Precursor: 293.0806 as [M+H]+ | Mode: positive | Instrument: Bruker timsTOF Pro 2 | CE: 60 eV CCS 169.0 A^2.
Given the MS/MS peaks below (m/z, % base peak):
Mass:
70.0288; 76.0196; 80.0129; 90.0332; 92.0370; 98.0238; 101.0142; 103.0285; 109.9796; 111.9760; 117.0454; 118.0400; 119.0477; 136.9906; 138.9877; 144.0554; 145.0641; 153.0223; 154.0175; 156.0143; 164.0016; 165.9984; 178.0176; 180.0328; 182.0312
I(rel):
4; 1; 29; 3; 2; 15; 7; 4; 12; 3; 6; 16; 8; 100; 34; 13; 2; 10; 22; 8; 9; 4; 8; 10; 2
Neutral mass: 292.0727. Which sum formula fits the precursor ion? C13H14ClN4O2+. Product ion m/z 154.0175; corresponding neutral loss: C7H9NO2. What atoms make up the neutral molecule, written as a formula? C13H13ClN4O2. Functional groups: imide, nitrile, pyridine, aryl chloride. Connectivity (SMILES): CC(C)N1C(=O)CC(Nc2ncc(C#N)cc2Cl)C1=O.
